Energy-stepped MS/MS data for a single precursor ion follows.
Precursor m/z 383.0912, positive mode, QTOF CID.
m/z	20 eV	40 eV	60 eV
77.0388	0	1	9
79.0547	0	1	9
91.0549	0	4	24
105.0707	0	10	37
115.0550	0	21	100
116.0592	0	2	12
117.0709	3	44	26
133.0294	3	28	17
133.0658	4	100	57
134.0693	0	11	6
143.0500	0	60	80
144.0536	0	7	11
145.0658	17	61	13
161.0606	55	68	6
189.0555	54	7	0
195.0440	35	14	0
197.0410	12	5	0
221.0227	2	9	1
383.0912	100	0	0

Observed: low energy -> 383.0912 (C19H16ClN4O3+) base peak; high energy -> 115.0550 (C9H7+) base peak.
Question: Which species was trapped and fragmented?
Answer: [M+H]+
Question: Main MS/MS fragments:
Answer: 189.0555 C11H9O3+; 161.0606 C10H9O2+; 145.0658 C10H9O+; 143.0500 C10H7O+; 133.0658 C9H9O+; 133.0294 C8H5O2+; 117.0709 C9H9+; 115.0550 C9H7+
Question: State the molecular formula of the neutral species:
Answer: C19H15ClN4O3
Question: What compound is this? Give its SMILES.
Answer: n1cncn1-c1ccc(Cl)cc1NC(=O)C1(C)Cc2ccccc2C(=O)O1
